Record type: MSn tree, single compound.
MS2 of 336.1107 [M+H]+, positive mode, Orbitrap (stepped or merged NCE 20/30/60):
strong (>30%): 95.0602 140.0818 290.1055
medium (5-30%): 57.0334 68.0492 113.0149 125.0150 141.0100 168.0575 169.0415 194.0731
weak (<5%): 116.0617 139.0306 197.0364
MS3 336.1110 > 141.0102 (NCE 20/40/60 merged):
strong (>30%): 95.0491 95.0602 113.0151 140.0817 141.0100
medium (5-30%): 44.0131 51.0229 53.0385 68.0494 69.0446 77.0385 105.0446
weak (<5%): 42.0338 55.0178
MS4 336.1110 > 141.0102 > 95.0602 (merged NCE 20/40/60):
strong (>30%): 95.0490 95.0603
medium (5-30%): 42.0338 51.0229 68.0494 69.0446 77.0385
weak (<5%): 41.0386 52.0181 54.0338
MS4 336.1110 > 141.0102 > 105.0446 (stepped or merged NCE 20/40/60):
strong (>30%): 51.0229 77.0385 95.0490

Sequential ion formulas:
C16H19ClN3O3+ -(C9H13N3O2)-> C7H6ClO+
1. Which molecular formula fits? C16H18ClN3O3
2. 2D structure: CCC(NC(=O)C(C)n1cccn1)(C(=O)O)c1ccc(Cl)cc1
